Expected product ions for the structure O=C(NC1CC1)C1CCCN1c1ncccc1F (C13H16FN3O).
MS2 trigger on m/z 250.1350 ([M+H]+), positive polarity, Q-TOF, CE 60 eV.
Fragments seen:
strong, >30%: [96.0249]
medium, 5-30%: [76.0191; 113.0517; 123.0358; 137.0520; 145.0766; 149.0518; 150.0592; 163.0671; 165.0830]
weak, <5%: [125.0518; 136.0564]
Ion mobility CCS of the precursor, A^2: 153.6
